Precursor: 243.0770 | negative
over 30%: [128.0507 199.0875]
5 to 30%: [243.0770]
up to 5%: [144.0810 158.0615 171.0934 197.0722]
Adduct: [M-H]-
Candidate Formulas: C8H13ClN6O (+1.4 ppm), C13H12N2O3 (-2.1 ppm), C7H13N6O2P (+2.1 ppm), C10H19ClF2S (-8.7 ppm); 21 CHNOPSFCl formulas within 10 ppm
Formula: C13H12N2O3
Neutral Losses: CO2 (carbon dioxide) to 199.0875; CH2O2 (formic acid (or H2O + CO)) to 197.0722
Smiles: c1cnc2ccc(C(=O)NC(C)C(=O)O)cc2c1
Instrument: Bruker timsTOF Pro 2
Collision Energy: 20 eV
Ccs: 162.8
